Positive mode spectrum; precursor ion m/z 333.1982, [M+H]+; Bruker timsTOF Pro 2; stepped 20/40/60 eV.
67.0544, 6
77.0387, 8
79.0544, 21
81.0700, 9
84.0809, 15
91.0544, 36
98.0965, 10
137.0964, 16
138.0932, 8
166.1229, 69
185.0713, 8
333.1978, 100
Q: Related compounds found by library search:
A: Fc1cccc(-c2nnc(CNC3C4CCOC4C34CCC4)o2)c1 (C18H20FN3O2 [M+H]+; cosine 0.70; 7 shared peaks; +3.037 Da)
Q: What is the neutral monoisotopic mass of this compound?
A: 332.1900
Q: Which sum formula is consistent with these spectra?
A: C19H25FN2O2
Q: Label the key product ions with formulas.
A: 166.1229 C10H16NO+, 91.0544 C7H7+, 79.0544 C6H7+
Q: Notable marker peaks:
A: 91.0544 = benzyl/tropylium; 77.0387 = phenyl
Q: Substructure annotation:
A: amide, secondary amine, benzene ring, aryl fluoride
Q: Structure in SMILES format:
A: NC(=O)C(CNC1C2CCOC2C12CCC2)Cc1ccc(F)cc1
